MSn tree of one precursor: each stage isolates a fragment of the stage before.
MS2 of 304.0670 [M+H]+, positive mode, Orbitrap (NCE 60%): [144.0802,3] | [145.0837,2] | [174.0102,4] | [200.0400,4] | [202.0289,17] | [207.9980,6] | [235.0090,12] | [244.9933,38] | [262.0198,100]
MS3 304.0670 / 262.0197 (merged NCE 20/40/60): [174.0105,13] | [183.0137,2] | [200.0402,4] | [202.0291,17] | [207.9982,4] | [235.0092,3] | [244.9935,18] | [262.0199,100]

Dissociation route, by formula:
C15H15ClN3S+, minus C3H6 gives C12H9ClN3S+
- Give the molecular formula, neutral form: C15H14ClN3S
- In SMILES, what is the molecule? CC(C)Nc1ncnc2cc(-c3ccc(Cl)cc3)sc12
